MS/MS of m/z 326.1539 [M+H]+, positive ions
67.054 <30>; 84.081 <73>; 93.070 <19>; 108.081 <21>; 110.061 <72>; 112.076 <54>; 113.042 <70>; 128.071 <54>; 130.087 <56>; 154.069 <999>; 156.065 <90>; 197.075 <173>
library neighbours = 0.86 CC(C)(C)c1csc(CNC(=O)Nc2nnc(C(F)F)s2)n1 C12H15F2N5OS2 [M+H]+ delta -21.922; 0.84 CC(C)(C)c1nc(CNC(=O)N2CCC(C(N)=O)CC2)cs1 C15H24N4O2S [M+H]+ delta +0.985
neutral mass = 325.1460
formula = C15H23N3O3S
diagnostic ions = 84.081 = tetrahydropyridinium (piperidine type)
rdbe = 6
smiles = CC(C)(C)c1csc(CNC(=O)N2CCC(C(=O)O)CC2)n1
instrument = Bruker timsTOF Pro 2
collision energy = 40 eV
ccs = 179.7
